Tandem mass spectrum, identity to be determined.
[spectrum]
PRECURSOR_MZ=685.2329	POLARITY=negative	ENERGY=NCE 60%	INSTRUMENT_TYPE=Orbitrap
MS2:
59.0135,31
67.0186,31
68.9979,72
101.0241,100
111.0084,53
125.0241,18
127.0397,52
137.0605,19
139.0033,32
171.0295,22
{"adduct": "[M-H]-", "formula": "C31H42O17", "smiles": "CC=C1C(OC2OC(COC3OC(CO)C(O)C(O)C3O)C(O)C(O)C2O)OC=C(C(=O)OC)C1CC(=O)OCCc1ccc(O)cc1", "name": "Excelside b", "reported_from": "Fraxinus excelsior, Fraxinus angustifolia"}
